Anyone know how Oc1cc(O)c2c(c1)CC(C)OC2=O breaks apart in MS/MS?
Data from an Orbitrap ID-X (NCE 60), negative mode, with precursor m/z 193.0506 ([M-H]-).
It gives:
[41.0029,100%];[107.0499,45%];[65.0029,33%];[131.0499,25%];[107.0135,20%];[65.0393,20%];[105.0706,18%];[63.0237,18%];[149.0605,16%];[103.0550,15%];[79.0550,14%];[130.0421,13%];[81.0343,8%];[149.0241,8%];[160.0162,7%];[132.0214,6%];[105.0342,6%];[193.0498,5%];[121.0292,5%];[147.0448,4%]
